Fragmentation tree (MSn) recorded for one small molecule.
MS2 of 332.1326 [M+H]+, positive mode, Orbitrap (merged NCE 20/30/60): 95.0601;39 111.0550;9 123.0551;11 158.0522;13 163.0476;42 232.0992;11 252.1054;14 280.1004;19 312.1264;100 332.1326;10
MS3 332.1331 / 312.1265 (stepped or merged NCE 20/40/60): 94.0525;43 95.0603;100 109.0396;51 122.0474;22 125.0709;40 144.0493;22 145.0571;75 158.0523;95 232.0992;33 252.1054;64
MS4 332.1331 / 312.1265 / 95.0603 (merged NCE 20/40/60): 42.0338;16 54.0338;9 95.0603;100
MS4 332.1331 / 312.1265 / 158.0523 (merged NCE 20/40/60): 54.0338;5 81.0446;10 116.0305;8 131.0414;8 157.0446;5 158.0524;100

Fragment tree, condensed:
C13H17F3N5O2+, minus FH gives C13H16F2N5O2+, minus C8H9F2N3O2 gives C5H7N2+
C13H17F3N5O2+, minus FH gives C13H16F2N5O2+, minus C7H10N2O2 gives C6H6F2N3+
formula	C13H16F3N5O2
smiles	COC(C(=O)NCc1cc(C(F)(F)F)nn1C)c1cnn(C)c1
